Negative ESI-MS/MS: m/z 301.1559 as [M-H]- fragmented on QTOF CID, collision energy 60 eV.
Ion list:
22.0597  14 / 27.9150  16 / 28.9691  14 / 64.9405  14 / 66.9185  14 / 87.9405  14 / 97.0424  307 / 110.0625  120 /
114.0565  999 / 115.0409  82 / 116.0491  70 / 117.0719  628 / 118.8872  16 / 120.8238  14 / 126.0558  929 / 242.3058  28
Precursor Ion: C17H21N2O3-
Formula: C17H22N2O3
Name: 1-({[(1-phenylcyclopropyl)methyl]carbamoyl}methyl)pyrrolidine-2-carboxylic acid
Smiles: O=C(CN1CCCC1C(=O)O)NCC1(c2ccccc2)CC1
